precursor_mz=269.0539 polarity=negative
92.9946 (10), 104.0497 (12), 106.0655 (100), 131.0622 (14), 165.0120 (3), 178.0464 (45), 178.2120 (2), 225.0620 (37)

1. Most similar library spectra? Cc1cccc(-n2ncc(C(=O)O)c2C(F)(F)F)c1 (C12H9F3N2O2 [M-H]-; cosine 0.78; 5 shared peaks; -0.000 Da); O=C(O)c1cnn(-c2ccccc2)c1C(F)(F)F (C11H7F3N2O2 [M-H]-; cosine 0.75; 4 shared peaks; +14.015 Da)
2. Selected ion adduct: [M-H]-
3. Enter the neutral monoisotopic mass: 270.0616
4. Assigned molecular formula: C12H9F3N2O2
5. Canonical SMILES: Cc1ccc(-n2ncc(C(=O)O)c2C(F)(F)F)cc1
6. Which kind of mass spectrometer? Bruker timsTOF Pro 2
7. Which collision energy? 40 eV
8. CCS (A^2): 240.1
